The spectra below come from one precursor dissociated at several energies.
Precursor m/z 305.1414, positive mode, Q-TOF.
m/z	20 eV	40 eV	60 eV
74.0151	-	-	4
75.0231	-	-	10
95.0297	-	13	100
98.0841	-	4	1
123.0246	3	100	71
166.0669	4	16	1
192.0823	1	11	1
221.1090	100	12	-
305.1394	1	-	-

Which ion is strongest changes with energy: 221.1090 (C12H14FN2O+) at the low end, 95.0297 (C6H4F+) at the high end.
Determine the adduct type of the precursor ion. [M+H]+. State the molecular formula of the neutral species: C15H17FN4O2. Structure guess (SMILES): Cc1noc(CN2CCN(C(=O)c3cccc(F)c3)CC2)n1.
